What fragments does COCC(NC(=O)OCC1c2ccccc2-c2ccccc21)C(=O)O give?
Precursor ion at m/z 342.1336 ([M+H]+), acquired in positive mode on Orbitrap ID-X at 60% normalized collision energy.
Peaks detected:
[179.0854,100]
[178.0776,89]
[74.0596,52]
[88.0389,12]
[44.0492,9]
[42.0336,5]
[70.0283,2]
